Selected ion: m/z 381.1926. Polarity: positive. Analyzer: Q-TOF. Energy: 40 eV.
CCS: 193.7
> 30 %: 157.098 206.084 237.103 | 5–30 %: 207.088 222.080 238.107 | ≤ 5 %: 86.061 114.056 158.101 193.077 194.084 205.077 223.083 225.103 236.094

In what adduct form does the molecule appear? [M+H]+
Determine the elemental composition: C21H24N4O3
Connectivity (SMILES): CNC(=O)C1CN(Cc2nc3ccccc3n2-c2ccc(OC)cc2)CCO1
